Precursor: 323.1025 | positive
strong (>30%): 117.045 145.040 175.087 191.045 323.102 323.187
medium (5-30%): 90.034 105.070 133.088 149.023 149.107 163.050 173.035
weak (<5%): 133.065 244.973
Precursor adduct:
[M+H]+
Formula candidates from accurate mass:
C18H14N2O4 (-0.4 ppm), C10H18N4O6S (+1.6 ppm), C12H19ClF4O3 (-2.1 ppm), C13H14F4N2O3 (+3.6 ppm), C11H11F5N6 (-4.1 ppm); 34 CHNOPSFCl formulas within 5 ppm
Formula:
C18H14N2O4
Predicted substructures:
ester; ketone; benzene ring
Elucidated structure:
Cc1ccc(C(=O)COC(=O)c2n[nH]c(=O)c3ccccc23)cc1
Which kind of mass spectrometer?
Orbitrap ID-X
Which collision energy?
NCE 20/30/60 merged
